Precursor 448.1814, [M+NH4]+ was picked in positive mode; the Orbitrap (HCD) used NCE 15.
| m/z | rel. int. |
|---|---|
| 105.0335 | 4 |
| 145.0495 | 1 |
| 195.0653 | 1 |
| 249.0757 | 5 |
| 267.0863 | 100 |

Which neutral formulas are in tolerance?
C19H26O11 (+0.1 ppm), C13H25ClF2N8O2S (-0.5 ppm), C13H24F6N4O3S (+0.6 ppm), C23H27ClN2O2S (-1.4 ppm); 105 CHNOPSFCl formulas within 5 ppm
Deduce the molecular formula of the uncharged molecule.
C19H26O11
PRECURSOR_FORMULA:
C19H30NO11+
Interpreted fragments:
267.0863 C13H15O6+; 249.0757 C13H13O5+; 105.0335 C7H5O+
Which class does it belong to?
Organic oxygen compounds > Organooxygen compounds > Carbohydrates and carbohydrate conjugates
Proposed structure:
O=C(OCC1OC(OC2COC(CO)C(O)C2O)C(O)C(O)C1O)c1ccccc1
